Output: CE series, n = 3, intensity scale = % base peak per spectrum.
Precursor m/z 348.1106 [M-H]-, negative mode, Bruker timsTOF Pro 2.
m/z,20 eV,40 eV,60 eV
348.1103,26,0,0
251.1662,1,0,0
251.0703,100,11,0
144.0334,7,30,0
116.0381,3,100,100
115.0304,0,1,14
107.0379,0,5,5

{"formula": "C18H15N5O3", "smiles": "Cc1nnc(COc2ccc(NC(=O)c3ccc4[nH]cnc4c3)cc2)o1"}
